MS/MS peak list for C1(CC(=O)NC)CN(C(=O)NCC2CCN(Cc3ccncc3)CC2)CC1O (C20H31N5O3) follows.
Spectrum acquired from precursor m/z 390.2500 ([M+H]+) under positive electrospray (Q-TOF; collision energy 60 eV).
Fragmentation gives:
dominant (above 30% of base peak) | 92.0502 [C6H6N+] 189.1389 [C12H17N2+] 232.1453 [C13H18N3O+]
intermediate (5-30%) | 68.0499 [C4H6N+] 80.0502 [C5H6N+] 82.0657 [C5H8N+] 84.0822 [C5H10N+] 85.0891 [C5H11N+] 94.0654 [C6H8N+] 96.0815 [C6H10N+] 98.0605 [C5H8NO+] 110.0608 [C6H8NO+] 121.0768 [C7H9N2+] 123.0685 124.0768 [C7H10NO+] 128.0706 [C6H10NO2+] 135.0929 [C8H11N2+] 139.0875 [C7H11N2O+] 153.1027 [C8H13N2O+] 223.1366
Collision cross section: 192.9
